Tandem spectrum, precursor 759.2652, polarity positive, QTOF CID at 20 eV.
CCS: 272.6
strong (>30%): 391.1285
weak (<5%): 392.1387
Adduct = [2M+Na]+
Formula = C20H20N2O5
